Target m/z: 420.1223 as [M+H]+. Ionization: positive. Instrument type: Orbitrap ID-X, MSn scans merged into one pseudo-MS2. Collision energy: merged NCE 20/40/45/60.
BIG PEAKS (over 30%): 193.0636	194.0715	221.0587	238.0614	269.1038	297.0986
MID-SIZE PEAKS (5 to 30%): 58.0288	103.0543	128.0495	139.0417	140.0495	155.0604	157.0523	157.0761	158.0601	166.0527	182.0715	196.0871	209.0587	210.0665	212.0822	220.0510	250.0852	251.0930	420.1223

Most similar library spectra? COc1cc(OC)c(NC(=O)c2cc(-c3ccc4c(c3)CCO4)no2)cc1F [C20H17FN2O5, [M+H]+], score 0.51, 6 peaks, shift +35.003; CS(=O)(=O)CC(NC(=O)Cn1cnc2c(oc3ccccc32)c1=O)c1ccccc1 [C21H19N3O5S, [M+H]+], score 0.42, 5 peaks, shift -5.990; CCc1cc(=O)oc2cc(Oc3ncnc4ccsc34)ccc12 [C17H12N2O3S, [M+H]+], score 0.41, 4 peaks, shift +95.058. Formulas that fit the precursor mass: C22H18ClN5O2 (+0.3 ppm), C17H21ClF3N5S (-1.9 ppm), C12H23F5NO7P (+4.3 ppm), C28H13N5 (-4.9 ppm); 97 CHNOPSFCl formulas within 5 ppm. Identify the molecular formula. C22H18ClN5O2. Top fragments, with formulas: 251.0930 C14H11N4O+, 194.0715 C12H8N3+, 58.0288 C2H4NO+. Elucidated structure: CNC(=O)c1ccc(-c2cnc3cnc(C(=O)N(C)c4ccc(Cl)cc4)cn23)cc1.
